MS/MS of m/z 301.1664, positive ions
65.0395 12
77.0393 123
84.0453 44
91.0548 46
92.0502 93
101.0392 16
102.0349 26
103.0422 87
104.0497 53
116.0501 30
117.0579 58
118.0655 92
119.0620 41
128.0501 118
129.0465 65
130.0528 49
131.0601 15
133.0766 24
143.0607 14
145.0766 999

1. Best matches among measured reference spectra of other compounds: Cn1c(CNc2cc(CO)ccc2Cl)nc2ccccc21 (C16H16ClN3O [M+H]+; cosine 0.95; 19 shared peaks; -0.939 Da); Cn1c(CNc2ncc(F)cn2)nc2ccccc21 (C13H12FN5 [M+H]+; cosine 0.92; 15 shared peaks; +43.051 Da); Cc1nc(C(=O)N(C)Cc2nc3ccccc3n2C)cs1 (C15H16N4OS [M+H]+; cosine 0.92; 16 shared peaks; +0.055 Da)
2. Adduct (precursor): [M+H]+
3. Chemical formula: C16H20N4O2
4. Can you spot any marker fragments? 77.0393 = phenyl
5. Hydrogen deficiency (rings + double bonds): 9
6. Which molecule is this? 1-ethyl-N-[(1-methyl-1H-1,3-benzodiazol-2-yl)methyl]-5-oxopyrrolidine-3-carboxamide
7. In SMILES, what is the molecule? C(NC(=O)C1CC(=O)N(CC)C1)c1nc2ccccc2n1C
8. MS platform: Bruker timsTOF Pro 2
9. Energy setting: 60 eV
10. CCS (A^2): 167.1
